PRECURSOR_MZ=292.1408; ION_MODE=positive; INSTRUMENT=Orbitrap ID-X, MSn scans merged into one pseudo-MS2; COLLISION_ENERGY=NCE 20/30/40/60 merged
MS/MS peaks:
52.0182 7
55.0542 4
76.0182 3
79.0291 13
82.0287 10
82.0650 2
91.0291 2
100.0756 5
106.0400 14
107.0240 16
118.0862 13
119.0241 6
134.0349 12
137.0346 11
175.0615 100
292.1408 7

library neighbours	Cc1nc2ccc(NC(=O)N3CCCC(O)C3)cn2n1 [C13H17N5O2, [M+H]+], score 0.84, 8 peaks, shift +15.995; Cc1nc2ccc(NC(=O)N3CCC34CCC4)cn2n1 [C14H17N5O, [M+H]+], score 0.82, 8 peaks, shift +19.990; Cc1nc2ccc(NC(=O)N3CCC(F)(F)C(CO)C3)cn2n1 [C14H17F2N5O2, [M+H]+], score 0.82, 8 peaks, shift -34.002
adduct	[M+H]+
neutral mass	291.1331
candidate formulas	C13H17N5O3 (+1.3 ppm), C11H19F2N5S (+2.1 ppm), C10H18FN5O4 (-2.6 ppm), C11H22N3O4P (-4.4 ppm); 10 CHNOPSFCl formulas within 5 ppm
formula	C13H17N5O3
name	(2S,4S)-4-hydroxy-2-(hydroxymethyl)-N-{2-methyl-[1,2,4]triazolo[1,5-a]pyridin-6-yl}pyrrolidine-1-carboxamide
smiles	Cc1nc2ccc(NC(=O)N3CC(O)CC3CO)cn2n1
